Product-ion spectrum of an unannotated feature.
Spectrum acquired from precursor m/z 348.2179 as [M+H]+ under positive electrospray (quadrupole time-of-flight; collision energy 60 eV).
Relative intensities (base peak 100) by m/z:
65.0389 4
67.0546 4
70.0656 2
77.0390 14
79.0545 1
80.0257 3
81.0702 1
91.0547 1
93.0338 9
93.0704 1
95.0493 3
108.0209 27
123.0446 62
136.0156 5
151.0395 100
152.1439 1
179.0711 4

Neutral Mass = 347.2097
Precursor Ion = C20H30NO4+
Fragments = 179.0711 C10H11O3+, 151.0395 C8H7O3+, 123.0446 C7H7O2+, 93.0338 C6H5O+, 77.0390 C6H5+
Diagnostic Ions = 77.0390 = phenyl, 70.0656 = pyrrolinium (proline/pyrrolidine immonium)
Formula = C20H29NO4
Rdbe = 7
Groups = amide, alcohol, methoxy, benzene ring, pyrrolidine
Smiles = CCOc1ccc(C(=O)N2CCCC2C2CCCCC2O)cc1OC
